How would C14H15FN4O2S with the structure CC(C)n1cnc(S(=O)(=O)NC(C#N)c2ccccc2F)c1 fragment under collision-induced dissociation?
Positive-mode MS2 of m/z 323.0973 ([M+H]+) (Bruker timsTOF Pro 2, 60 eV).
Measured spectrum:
[67.0299, 64]|[77.0390, 22]|[83.0287, 46]|[87.0017, 67]|[97.0452, 164]|
[107.0297, 673]|[108.0252, 64]|[109.0761, 71]|[114.0340, 24]|[124.0562, 374]|
[130.9913, 199]|[134.0405, 1000]
Ion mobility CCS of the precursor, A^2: 174.5
